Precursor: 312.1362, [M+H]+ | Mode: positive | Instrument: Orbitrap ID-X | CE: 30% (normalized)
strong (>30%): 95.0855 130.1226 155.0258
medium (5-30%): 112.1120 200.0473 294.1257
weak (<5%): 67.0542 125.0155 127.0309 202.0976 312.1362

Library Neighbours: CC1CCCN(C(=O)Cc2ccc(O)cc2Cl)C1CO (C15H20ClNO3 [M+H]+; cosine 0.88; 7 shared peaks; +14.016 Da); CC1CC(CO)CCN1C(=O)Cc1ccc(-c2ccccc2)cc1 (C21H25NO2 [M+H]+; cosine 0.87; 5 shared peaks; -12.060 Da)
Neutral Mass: 311.1288
Formula: C16H22ClNO3
Fragments: 294.1257 C16H21ClNO2+; 200.0473 C9H11ClNO2+; 155.0258 C8H8ClO+; 130.1226 C7H16NO+; 112.1120 C7H14N+; 95.0855 C7H11+
Neutral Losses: H2O (water) to 294.1257
Groups: amide; alcohol; methoxy; benzene ring; aryl chloride
Smiles: COc1ccc(Cl)cc1CC(=O)NC1CCCCC1CO
